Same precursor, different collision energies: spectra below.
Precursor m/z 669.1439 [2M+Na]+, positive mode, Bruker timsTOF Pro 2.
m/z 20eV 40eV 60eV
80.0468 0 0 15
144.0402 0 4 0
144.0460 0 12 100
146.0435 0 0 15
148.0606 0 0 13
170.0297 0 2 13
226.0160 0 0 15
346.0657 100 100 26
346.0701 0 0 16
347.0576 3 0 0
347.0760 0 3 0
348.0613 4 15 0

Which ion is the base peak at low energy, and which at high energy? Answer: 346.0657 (C14H17N3NaO2S2+) and 144.0460 (C4H11NNaOS+), respectively.
Q: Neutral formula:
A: C14H17N3O2S2
Q: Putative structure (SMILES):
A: CC(CS(C)=O)NC(=O)Nc1cc(-c2ccccc2)ns1
